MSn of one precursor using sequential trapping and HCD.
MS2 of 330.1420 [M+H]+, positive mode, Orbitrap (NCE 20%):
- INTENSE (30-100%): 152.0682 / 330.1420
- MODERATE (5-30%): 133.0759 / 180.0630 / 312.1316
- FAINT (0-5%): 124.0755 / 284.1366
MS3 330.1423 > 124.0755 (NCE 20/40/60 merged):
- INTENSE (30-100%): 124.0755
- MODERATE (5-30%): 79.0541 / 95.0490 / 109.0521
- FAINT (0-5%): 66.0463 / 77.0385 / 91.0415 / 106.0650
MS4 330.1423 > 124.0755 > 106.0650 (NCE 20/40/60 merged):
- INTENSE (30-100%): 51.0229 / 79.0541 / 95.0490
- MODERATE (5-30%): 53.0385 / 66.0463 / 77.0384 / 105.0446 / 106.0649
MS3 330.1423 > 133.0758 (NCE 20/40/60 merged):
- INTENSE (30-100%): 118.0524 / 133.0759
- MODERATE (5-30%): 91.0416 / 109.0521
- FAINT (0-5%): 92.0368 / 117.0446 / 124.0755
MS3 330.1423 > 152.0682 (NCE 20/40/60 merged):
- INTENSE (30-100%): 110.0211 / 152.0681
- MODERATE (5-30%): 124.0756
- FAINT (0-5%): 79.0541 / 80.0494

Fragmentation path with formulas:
C15H19F3N3O2+ -(C7H10F3NO2)-> C8H9N2+
C15H19F3N3O2+ -(C9H10N2O2)-> C6H9F3N+
formula: C15H18F3N3O2
smiles: C(=O)(NC1CCCN(CC(F)(F)F)C1=O)c1cc(CC)ccn1
